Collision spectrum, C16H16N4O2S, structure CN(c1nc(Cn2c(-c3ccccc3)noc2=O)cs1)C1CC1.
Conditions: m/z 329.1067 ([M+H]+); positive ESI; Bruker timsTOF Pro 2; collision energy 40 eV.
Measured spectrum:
large [above 30% of base peak]: 126.0377 133.0765 [C8H9N2+] 134.0842 138.0377 [C7H8NS+] 152.0409 [C7H8N2S+] 167.0644 [C8H11N2S+] | medium [5-30%]: 68.0496 [C4H6N+] 70.0653 [C4H8N+] 70.9950 85.0109 94.0653 95.0608 100.0218 [C4H6NS+] 112.0219 [C5H6NS+] 125.0215 136.0223 [C7H6NS+] 151.0333 [C7H7N2S+]
